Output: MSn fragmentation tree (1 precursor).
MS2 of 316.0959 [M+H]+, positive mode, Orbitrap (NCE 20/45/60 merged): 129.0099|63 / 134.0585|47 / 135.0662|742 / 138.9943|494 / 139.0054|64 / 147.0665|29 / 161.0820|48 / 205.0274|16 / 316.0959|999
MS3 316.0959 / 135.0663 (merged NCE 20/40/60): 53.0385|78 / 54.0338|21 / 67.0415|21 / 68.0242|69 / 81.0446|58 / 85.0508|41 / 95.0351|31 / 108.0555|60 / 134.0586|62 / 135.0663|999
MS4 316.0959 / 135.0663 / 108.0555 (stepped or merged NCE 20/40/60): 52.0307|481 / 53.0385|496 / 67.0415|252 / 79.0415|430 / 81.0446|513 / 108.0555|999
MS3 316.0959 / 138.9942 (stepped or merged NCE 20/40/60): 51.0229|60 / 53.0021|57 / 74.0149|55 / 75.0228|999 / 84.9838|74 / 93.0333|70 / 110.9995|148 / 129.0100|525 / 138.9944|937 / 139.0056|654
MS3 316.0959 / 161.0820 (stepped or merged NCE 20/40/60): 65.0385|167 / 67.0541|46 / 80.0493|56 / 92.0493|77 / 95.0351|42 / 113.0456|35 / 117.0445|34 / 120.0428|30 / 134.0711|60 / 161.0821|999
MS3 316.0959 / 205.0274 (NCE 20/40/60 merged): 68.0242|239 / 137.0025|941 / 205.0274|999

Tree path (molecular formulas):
C15H15ClN5O+, minus C9H8ClNO gives C6H7N4+, minus CHN gives C5H6N3+
C15H15ClN5O+, minus C8H11N5 gives C7H4ClO+
C15H15ClN5O+, minus C7H6ClNO gives C8H9N4+
Formula: C15H14ClN5O
Smiles: O=C(NCCCc1cnc2ncnn2c1)c1cccc(Cl)c1
